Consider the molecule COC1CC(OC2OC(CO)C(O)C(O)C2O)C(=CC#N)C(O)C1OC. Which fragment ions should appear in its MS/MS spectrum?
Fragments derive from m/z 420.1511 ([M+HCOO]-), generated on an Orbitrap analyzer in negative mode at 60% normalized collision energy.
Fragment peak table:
STRONG (above 30% of base peak) | 44.9977
MEDIUM (5-30%) | 59.0132	147.0318
WEAK (below 5%) | 71.0132
